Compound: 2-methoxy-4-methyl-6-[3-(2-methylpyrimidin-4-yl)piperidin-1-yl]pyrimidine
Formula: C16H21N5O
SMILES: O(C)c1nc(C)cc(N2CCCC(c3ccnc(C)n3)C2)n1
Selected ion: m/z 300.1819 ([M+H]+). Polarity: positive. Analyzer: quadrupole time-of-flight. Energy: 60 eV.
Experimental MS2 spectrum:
strong (>30%): 123.0556 132.0686 145.0763 146.0841
medium (5-30%): 77.0386 82.0286 91.0544 92.0497 104.0500 108.0686 120.0815 121.0776 131.0606 133.0763 152.0824 161.1078
